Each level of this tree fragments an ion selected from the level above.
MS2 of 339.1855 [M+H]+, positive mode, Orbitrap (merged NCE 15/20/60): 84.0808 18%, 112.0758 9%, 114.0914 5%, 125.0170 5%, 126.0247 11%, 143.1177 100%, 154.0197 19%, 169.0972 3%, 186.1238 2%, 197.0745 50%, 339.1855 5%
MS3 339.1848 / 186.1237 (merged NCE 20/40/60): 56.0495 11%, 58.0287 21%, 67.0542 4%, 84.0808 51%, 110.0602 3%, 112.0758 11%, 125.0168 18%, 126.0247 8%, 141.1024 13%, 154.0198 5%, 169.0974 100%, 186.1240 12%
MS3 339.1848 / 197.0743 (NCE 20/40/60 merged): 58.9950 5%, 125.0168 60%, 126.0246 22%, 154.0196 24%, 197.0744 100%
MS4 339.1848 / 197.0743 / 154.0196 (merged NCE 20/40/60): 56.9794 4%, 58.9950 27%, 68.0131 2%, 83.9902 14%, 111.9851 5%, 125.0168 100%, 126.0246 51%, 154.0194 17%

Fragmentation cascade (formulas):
C16H27N4O2S+, minus C8H11NS gives C8H16N3O2+
C16H27N4O2S+, minus C7H14N2O gives C9H13N2OS+, minus C3H7 gives C6H6N2OS+
Q: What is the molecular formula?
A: C16H26N4O2S
Q: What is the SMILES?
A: CNC(=O)C1CCCN(C(=O)Nc2sc(C)nc2CC(C)C)C1
